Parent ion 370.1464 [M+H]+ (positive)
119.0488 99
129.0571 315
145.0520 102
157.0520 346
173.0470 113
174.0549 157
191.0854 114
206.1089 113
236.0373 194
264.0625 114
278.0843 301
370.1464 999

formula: C21H23NO3S
name: Imrecoxib
smiles: CCCN1CC(c2ccc(S(C)(=O)=O)cc2)=C(c2ccc(C)cc2)C1=O
instrument: Orbitrap ID-X, MSn scans merged into one pseudo-MS2
collision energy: NCE 15/20/40/45/60 merged
